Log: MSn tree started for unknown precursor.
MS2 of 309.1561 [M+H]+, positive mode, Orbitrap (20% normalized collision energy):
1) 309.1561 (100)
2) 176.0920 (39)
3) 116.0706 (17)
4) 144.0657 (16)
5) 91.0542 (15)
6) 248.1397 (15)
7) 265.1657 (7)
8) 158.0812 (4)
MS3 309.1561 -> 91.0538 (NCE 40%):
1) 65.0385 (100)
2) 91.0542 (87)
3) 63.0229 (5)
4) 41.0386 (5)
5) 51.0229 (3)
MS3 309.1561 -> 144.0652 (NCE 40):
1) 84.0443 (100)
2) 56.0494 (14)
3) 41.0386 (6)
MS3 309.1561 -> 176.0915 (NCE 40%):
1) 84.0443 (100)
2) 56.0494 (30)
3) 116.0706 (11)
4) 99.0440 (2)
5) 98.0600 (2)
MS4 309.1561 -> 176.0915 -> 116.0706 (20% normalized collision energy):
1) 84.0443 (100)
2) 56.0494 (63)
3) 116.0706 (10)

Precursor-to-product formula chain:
C14H21N4O4+ -(C7H14N4O4)-> C7H7+
C14H21N4O4+ -(C8H11N3O)-> C6H10NO3+
C14H21N4O4+ -(C7H7N3)-> C7H14NO4+ -(C2H4O2)-> C5H10NO2+
Question: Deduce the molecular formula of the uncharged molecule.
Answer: C14H20N4O4
Question: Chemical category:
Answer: Benzyloxycarbonyls
Question: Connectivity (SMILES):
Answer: NC(N)=NCCCC(NC(=O)OCc1ccccc1)C(=O)O
